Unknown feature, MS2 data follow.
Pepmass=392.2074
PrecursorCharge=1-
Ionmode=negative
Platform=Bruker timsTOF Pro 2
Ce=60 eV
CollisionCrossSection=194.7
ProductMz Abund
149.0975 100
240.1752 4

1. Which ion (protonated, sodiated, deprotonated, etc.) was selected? [M+HCOO]-
2. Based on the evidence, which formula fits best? C20H29NO4
3. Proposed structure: Cc1ccc(C(C)C)c(OCC(=O)NC2CC(O)C23CCOCC3)c1
